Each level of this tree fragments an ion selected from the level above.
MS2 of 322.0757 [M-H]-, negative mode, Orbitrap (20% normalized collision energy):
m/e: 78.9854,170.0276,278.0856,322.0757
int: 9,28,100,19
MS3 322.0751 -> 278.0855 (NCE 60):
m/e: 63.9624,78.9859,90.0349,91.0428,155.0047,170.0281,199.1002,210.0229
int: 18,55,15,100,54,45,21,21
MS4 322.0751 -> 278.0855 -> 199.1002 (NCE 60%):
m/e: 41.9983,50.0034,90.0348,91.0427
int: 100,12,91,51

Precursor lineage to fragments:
C15H16NO5S- -(CO2)-> C14H16NO3S- -(CH3O2S)-> C13H13NO-
{"formula": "C15H17NO5S", "smiles": "CS(=O)(=O)c1cc(NC(=O)CC2C=CCC2)cc(C(=O)O)c1"}
